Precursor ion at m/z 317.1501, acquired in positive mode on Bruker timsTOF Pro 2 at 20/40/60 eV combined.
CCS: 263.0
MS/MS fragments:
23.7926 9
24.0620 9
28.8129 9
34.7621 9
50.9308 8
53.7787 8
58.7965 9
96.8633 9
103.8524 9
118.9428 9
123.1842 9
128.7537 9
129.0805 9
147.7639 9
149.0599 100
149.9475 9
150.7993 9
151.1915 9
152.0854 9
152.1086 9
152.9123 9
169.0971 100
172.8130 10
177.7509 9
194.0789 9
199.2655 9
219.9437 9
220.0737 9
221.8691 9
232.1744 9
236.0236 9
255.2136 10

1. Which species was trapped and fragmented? [M+H]+
2. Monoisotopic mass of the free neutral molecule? 316.1423
3. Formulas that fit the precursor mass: C8H22FN6O4P (+1.3 ppm), C17H20N2O4 (+1.6 ppm), C16H25ClO4 (-4.2 ppm), C18H21FN2S (+5.9 ppm); 46 CHNOPSFCl formulas within 10 ppm
4. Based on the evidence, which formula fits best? C17H20N2O4
5. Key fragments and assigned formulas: 169.0971 C8H13N2O2+; 149.0599 C9H9O2+
6. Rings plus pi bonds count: 9
7. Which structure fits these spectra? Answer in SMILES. CCC(C)c1cc(C(=O)NC(CC(=O)O)c2ccccc2)on1
